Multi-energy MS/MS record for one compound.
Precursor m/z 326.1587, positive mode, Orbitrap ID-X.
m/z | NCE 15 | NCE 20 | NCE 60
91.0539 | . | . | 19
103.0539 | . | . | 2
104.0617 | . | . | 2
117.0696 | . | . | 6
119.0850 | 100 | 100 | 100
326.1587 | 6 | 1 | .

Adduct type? [M+H]+. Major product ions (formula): 119.0850 C9H11+; 91.0539 C7H7+. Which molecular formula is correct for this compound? C15H18F3N5. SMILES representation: Cc1cccc(C)c1Cn1nnc(C2(C(F)(F)F)CCCN2)n1.
